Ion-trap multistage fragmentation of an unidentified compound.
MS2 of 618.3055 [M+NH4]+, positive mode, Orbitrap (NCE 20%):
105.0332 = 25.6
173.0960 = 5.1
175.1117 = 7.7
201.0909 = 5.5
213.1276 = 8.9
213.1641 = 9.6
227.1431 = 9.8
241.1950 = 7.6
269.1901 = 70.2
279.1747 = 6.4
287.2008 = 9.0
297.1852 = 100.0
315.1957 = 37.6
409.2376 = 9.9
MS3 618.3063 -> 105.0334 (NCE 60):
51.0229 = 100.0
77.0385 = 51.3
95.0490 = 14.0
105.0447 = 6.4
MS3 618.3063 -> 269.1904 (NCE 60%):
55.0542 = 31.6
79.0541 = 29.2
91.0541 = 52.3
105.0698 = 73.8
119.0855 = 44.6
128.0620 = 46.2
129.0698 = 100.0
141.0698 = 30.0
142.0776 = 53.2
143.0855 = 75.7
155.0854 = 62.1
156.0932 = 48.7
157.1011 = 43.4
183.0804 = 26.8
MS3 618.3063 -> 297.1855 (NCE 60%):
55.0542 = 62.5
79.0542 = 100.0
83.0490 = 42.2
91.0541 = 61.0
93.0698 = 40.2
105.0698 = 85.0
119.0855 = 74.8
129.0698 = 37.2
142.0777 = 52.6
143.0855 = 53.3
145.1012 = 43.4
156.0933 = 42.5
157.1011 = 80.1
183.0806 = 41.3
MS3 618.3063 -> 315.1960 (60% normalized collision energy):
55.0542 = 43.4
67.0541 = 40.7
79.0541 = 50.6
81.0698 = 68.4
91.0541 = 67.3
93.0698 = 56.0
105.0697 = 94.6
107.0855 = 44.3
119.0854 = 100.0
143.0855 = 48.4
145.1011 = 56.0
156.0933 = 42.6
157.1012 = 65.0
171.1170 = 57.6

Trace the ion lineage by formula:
C36H44NO8+ -(C29H39NO7)-> C7H5O+
C36H44NO8+ -(C16H19NO6)-> C20H25O2+
C36H44NO8+ -(C16H17NO5)-> C20H27O3+
FORMULA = C36H40O8
CLASS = Diterpenoids
SMILES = CC(=O)OC12CC(C)C(OC(=O)c3ccccc3)C1C=C(C)C(OC(=O)c1ccccc1)CC(=O)C(C)(C)C=CC(C)C2=O
